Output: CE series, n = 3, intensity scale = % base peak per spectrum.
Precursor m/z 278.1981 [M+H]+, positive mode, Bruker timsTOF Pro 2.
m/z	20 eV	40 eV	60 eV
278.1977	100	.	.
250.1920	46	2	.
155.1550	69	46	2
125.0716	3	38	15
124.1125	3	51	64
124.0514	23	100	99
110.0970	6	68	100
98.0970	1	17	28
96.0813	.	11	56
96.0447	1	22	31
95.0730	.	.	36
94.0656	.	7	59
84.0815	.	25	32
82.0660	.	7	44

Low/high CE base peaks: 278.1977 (C14H24N5O+) / 110.0970 (C7H12N+).
Question: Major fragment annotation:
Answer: 155.1550 C9H19N2+, 124.1125 C8H14N+, 124.0514 C5H6N3O+, 110.0970 C7H12N+, 98.0970 C6H12N+, 96.0813 C6H10N+, 96.0447 C5H6NO+, 95.0730 C6H9N+
Question: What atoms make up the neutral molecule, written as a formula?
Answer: C14H23N5O
Question: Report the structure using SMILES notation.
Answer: CN1CCCC2CN(C(=O)Cc3cnnn3C)CCC21
